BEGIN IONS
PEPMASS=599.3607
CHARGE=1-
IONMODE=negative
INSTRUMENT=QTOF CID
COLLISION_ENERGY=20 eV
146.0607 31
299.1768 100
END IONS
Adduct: [2M-H]-
Formula: C18H24N2O2
Smiles: O=C(CC(C1CC1)C1CC1)NC1CCCc2[nH]c(=O)ccc21
Name: 3,3-dicyclopropyl-N-(2-oxo-1,2,5,6,7,8-hexahydroquinolin-5-yl)propanamide
